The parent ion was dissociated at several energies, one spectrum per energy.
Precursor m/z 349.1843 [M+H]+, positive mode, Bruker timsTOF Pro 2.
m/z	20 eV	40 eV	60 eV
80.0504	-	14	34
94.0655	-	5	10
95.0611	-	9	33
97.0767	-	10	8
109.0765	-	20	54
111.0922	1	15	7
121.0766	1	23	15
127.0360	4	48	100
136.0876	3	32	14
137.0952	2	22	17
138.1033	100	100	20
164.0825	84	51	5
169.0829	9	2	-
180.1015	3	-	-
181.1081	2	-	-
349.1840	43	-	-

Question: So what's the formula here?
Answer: C18H22F2N4O
Question: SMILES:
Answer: c1(F)cc(F)ccc1C(NC(=O)NCc1cc(C)nc(C)n1)C(C)C
